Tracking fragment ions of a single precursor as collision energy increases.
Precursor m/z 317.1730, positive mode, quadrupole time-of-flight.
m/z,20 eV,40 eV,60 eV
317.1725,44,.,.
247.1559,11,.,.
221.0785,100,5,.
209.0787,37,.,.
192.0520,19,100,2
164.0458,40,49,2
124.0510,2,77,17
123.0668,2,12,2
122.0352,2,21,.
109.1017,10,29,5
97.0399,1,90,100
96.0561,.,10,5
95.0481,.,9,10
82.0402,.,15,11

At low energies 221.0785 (C8H9N6O2+) dominates the spectrum; 97.0399 (C4H5N2O+) does so at high energies.
ADDUCT	[M+H]+
FRAGMENTS	221.0785 C8H9N6O2+, 209.0787 C7H9N6O2+, 192.0520 C7H6N5O2+, 124.0510 C5H6N3O+, 123.0668 C5H7N4+, 122.0352 C5H4N3O+, 109.1017 C8H13+, 97.0399 C4H5N2O+
FORMULA	C15H20N6O2
SMILES	Cc1nc(Cn2cc(C(=O)NCCC3=CCCCC3)nn2)no1
